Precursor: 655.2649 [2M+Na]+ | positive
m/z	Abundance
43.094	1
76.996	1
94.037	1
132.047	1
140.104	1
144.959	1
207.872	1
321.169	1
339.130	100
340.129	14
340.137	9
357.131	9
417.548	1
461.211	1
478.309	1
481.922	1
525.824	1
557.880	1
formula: C18H18F2N2O
smiles: Cc1cc(F)ccc1-c1ccc(C(=O)N2CCC(N)C2)cc1F
instrument: Bruker timsTOF Pro 2
collision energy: 20 eV
ccs: 262.2
